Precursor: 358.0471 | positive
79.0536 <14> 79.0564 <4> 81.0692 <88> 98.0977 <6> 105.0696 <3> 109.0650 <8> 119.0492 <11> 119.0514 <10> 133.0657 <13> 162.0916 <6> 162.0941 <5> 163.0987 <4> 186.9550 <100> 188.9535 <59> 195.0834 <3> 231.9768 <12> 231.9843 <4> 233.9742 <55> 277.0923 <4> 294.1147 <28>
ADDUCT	[M+H]+
NEUTRAL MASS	357.0376
FORMULA	C15H17BrFNO3
PRECURSOR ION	C15H18BrFNO3+
FRAGMENTS	186.9550 C7H5BrF+; 81.0692 C6H9+; 79.0536 C6H7+
SMILES	C1(C(=O)O)CCC(NC(=O)Cc2ccc(F)c(Br)c2)CC1
INSTRUMENT	Bruker timsTOF Pro 2
COLLISION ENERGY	40 eV
CCS	181.6
